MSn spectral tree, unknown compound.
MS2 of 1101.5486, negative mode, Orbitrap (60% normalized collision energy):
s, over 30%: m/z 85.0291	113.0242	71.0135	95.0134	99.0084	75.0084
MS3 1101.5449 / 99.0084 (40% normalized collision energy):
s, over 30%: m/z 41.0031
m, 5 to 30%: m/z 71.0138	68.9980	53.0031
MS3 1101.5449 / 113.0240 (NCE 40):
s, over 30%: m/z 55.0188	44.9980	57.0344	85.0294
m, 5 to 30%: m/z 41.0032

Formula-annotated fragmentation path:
C54H85O23-, minus C50H82O20 gives C4H3O3-
C54H85O23-, minus C49H80O20 gives C5H5O3-
ADDUCT: [M-H]-
FORMULA: C54H86O23
CLASS: Prenol lipids / Terpene glycosides
SMILES: CC1OC(OC2C(C(=O)O)OC(OC3CCC4(C)C(CCC5(C)C4CC=C4C6CC(C)(C)CCC6(C(=O)OC6OC(CO)C(O)C(O)C6O)CCC45C)C3(C)C)C(OC3OC(CO)C(O)C(O)C3O)C2O)C(O)C(O)C1O
